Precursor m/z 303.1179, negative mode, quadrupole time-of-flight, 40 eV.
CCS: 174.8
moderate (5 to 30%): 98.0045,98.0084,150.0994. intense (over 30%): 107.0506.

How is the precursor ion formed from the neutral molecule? [M-H]-. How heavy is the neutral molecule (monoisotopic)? 304.1245. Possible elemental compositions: C16H20N2O2S (+2.1 ppm), C9H17FN8OS (+7.1 ppm), C16H17FN2O3 (+9.4 ppm); 43 CHNOPSFCl formulas within 10 ppm. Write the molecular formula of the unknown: C16H20N2O2S. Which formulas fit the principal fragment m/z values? 107.0506 C7H7O-, 98.0084 C4H4NS-. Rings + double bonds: 8. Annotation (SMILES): CCC(Oc1ccccc1C)C(=O)NCc1cnc(C)s1. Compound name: N-[(2-methyl-1,3-thiazol-5-yl)methyl]-2-(2-methylphenoxy)butanamide.
